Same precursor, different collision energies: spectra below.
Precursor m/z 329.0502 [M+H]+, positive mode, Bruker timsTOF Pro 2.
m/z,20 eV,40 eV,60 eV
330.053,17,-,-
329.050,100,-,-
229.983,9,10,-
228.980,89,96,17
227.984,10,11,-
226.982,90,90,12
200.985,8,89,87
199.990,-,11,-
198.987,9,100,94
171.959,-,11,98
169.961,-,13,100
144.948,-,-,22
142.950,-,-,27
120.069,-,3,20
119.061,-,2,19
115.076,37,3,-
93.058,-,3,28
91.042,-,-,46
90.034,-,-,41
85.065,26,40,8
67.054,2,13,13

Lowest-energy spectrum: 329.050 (C13H18BrN2O3+) on top. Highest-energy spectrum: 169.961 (C6H5BrN+) on top.
Q: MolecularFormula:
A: C13H17BrN2O3
Q: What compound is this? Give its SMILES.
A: Cc1cc(NC(=O)COCC2CCCO2)ncc1Br
Q: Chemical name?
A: N-(5-bromo-4-methylpyridin-2-yl)-2-[(oxolan-2-yl)methoxy]acetamide
